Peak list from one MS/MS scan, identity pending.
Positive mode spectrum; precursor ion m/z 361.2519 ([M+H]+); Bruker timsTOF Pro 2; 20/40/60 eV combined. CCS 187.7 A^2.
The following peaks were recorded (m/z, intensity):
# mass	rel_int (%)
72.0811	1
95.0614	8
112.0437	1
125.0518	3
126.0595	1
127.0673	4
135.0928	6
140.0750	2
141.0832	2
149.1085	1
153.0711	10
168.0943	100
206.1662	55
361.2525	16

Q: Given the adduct [M+H]+, what is the neutral mass? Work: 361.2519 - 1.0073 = 360.2446 Da.
Filtering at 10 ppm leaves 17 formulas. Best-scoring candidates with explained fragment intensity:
C16H30F2N6O -0.8 ppm, 95%
C19H29FN6 +2.4 ppm, 100%
C16H33FN6S -7.0 ppm, 95%
Since C19H29FN6 explains more fragment intensity than any rival, it was chosen (+2.4 ppm, RDBE 8).
The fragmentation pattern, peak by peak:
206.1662 C12H20N3+, loss of C7H10FN3
168.0943 C8H11FN3+, loss of C11H19N3
135.0928 C8H11N2+, loss of C11H19FN4
127.0673 C6H8FN2+, loss of C13H22N4
125.0518 C6H6FN2+, loss of C13H24N4
95.0614 C5H7N2+, loss of C14H23FN4
Answer: C19H29FN6, CCc1ncnc(N(C)CC2CCCN(CC)C2c2cnn(C)c2)c1F
